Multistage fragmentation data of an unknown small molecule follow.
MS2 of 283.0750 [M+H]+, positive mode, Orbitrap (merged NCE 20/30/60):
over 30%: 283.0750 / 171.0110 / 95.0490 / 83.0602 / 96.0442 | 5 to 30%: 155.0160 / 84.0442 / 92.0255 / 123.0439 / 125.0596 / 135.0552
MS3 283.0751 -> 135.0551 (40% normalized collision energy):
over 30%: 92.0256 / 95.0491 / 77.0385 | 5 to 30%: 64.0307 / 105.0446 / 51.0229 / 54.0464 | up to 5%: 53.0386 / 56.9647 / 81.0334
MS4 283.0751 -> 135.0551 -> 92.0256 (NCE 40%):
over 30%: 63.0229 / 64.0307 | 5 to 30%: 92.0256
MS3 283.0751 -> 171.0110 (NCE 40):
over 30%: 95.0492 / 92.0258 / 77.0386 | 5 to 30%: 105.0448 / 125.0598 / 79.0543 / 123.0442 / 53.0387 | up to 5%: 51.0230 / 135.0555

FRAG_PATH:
C12H15N2O4S+ -(C5H8N2O)-> C7H7O3S+
Identify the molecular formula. C12H14N2O4S
Assigned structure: O(C)c1ccc(S(=O)(=O)NCc2ocnc2C)cc1
